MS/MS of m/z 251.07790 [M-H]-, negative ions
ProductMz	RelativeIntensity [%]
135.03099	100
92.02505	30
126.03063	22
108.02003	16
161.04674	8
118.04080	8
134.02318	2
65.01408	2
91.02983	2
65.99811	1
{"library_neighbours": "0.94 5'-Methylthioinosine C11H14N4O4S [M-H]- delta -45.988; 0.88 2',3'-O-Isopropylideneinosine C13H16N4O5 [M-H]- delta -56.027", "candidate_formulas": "C8H14F2N4OS (-1.8 ppm), C5H12F4N4O3 (+2.5 ppm), C9H16O8 (+2.6 ppm), C10H12N4O4 (-2.7 ppm); 10 CHNOPSFCl formulas within 5 ppm", "formula": "C10H12N4O4", "precursor_ion": "C10H11N4O4-", "np_class": "Carbohydrates / Nucleosides", "smiles": "c1nc2c(=O)nc[nH]c2n1C1CC(O)C(CO)O1", "name": "2'-Deoxyinosine", "reported_from": "Homo sapiens", "instrument": "Orbitrap ID-X", "collision_energy": "60% (normalized)"}
